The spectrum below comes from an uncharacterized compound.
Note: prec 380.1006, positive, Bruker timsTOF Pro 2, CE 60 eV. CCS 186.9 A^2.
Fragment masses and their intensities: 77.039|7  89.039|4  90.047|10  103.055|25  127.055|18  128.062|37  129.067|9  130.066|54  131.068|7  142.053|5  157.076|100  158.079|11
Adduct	[M+H]+
Formula	C19H17N5S2
Groups	thioether; benzene ring; thiophene; pyrazole
Smiles	c1csc(-c2nnc(SCc3ccc(-n4cccn4)cc3)n2C2CC2)c1
